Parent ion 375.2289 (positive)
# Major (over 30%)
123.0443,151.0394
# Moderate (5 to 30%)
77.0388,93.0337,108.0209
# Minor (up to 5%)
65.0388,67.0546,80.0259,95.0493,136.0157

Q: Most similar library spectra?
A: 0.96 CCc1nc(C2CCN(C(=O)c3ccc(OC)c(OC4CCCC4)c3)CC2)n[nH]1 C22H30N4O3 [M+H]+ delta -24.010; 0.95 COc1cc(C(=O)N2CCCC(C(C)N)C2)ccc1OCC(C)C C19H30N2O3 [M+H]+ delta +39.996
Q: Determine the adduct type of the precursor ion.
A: [M+H]+
Q: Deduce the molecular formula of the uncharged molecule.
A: C21H30N2O4
Q: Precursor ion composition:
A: C21H31N2O4+
Q: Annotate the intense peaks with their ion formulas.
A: 151.0394 C8H7O3+; 123.0443 C7H7O2+; 93.0337 C6H5O+; 77.0388 C6H5+; 65.0388 C5H5+
Q: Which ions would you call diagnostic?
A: 77.0388 = phenyl
Q: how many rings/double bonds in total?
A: 8
Q: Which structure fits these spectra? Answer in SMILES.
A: COc1cc(C(=O)N2CCCN(C(=O)C3CC3)CC2)ccc1OCC(C)C
Q: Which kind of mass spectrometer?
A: Bruker timsTOF Pro 2
Q: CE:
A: 60 eV
Q: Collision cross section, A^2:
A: 195.7
